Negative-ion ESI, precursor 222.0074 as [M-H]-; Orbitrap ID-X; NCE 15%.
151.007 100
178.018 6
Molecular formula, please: C9H6ClN3O2. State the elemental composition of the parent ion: C9H5ClN3O2-. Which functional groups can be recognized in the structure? carboxylic acid, benzene ring, aryl chloride. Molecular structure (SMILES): O=C(O)c1cc(Cl)ccc1-n1cncn1. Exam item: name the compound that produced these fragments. 5-CHLORO-2-(1H-1,2,4-TRIAZOL-1-YL)BENZOIC ACID.
